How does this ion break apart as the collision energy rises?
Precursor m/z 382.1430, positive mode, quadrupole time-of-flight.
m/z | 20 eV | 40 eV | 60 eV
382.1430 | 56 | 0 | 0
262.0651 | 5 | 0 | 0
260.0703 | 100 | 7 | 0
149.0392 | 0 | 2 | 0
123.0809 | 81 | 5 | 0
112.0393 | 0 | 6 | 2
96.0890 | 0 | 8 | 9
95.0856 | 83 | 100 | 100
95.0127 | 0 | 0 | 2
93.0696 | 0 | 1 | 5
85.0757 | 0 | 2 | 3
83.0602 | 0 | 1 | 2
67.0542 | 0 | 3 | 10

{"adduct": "[M+H]+", "fragments": "123.0809 C8H11O+, 95.0856 C7H11+", "formula": "C17H23N3O5S", "smiles": "NC(=O)c1ccc(S(=O)(=O)N2CCN(C(=O)C3CC4CCC3C4)CC2)o1"}
